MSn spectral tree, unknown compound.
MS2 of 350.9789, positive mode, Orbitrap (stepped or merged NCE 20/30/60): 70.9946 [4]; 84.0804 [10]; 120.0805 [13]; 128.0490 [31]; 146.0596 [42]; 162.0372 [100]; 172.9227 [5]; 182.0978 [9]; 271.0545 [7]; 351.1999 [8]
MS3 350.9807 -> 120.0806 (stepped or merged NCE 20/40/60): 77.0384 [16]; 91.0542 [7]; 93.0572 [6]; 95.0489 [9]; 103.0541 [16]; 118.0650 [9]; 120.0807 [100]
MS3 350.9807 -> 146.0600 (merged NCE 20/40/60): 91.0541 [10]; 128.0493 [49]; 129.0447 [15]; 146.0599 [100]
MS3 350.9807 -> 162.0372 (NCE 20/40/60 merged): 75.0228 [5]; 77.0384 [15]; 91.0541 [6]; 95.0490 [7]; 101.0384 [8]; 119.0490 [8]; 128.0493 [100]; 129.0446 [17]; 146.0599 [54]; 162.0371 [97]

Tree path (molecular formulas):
C14H12BrN2O2S+ -(C6H2BrNO2S)-> C8H10N+
C14H12BrN2O2S+ -(C5H4BrNO2)-> C9H8NS+
adduct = [M+H]+
formula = C14H11BrN2O2S
smiles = C(=O)(NC(=S)N1CCc2ccccc21)c1ccc(Br)o1
